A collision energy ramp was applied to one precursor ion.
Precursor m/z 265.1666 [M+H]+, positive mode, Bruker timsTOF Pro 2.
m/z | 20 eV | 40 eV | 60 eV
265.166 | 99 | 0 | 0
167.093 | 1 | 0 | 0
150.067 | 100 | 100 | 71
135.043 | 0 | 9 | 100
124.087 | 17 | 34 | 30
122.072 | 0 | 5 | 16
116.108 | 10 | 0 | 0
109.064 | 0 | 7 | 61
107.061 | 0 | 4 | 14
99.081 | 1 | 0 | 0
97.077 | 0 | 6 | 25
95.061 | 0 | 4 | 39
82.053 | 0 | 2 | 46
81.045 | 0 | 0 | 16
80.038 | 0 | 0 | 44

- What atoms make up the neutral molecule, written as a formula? C13H20N4O2
- Which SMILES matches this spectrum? CCc1ncc(NC(=O)NC2CCOC2(C)C)cn1
